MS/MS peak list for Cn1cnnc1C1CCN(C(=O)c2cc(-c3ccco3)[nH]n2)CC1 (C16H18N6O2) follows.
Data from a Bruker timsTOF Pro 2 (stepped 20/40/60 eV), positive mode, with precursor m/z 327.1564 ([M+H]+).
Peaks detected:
low, ≤ 5 %: 77.040, 165.114 [C8H13N4+]
mid, 5–30 %: 82.066 [C5H8N+], 106.030, 150.103 [C8H12N3+]
high, > 30 %: 161.035 [C8H5N2O2+], 167.130 [C8H15N4+], 327.157 [C16H19N6O2+]
CCS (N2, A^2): 242.8
